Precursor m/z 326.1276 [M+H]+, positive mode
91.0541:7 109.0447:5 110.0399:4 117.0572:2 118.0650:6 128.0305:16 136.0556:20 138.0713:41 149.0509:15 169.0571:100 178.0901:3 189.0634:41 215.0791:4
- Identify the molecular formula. C16H15F4N3
- Which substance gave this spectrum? 1-(4-fluorophenyl)-4-[3-(trifluoromethyl)pyridin-2-yl]piperazine
- What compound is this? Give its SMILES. c1(N2CCN(c3ncccc3C(F)(F)F)CC2)ccc(F)cc1
- Which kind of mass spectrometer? Orbitrap ID-X
- Collision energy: NCE 60%
